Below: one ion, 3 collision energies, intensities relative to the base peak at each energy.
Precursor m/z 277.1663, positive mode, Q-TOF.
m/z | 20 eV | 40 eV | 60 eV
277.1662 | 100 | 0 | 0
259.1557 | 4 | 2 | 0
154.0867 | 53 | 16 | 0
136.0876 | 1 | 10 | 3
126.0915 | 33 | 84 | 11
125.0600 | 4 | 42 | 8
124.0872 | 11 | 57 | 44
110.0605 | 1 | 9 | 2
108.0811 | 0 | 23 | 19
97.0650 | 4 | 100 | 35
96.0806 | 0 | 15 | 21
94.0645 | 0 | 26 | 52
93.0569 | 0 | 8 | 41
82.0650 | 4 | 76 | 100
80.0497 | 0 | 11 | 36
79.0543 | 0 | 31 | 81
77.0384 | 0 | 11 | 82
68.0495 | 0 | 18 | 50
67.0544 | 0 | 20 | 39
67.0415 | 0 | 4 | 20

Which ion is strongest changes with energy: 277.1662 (C14H21N4O2+) at the low end, 82.0650 (C5H8N+) at the high end.
adduct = [M+H]+
fragments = 154.0867 C8H12NO2+, 126.0915 C7H12NO+, 125.0600 C7H9O2+, 124.0872 C6H10N3+, 108.0811 C7H10N+, 97.0650 C6H9O+, 96.0806 C6H10N+, 94.0645 C6H8N+
formula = C14H20N4O2
smiles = CCc1ncc(NC(=O)C23CNCC2CCOC3)cn1
